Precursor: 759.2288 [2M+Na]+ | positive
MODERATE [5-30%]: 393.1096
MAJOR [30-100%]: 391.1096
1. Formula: C20H20N2O3S
2. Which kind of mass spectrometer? Bruker timsTOF Pro 2
3. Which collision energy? 20/40/60 eV combined
4. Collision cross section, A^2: 244.8
